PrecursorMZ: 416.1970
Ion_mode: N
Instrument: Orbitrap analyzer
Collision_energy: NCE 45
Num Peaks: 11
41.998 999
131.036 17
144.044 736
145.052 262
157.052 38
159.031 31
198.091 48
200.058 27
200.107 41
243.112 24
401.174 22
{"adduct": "[M-H]-", "formula": "C25H27N3O3", "smiles": "COc1ccc2[nH]cc(CCNC(=O)c3cn(CC(C)C)c(=O)c4ccccc34)c2c1"}
